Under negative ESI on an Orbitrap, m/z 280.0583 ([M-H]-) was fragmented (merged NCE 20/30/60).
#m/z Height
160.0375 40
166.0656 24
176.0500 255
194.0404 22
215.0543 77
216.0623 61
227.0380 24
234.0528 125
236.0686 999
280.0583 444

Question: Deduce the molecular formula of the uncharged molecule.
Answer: C14H10F3NO2
Question: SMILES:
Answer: O=C(O)c1ccccc1Nc1cccc(C(F)(F)F)c1
Question: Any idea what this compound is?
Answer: flufenamic acid
